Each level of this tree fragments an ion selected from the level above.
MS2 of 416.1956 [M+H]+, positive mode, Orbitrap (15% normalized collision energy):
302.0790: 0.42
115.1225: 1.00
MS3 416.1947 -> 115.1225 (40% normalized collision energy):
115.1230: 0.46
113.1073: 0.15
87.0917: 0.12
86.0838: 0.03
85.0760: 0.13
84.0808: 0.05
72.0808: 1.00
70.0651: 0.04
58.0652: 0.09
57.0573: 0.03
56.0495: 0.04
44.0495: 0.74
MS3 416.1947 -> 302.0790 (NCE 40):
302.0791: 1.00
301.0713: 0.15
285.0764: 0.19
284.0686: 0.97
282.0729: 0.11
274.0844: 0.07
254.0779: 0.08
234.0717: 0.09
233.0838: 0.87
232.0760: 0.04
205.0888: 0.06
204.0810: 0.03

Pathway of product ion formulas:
C23H25F3N3O+ -(C17H10F3NO)-> C6H15N2+
C23H25F3N3O+ -(C6H14N2)-> C17H11F3NO+
1. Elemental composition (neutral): C23H24F3N3O
2. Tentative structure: CCN1CCN(C(c2ccc(C(F)(F)F)cc2)c2ccc3cccnc3c2O)CC1
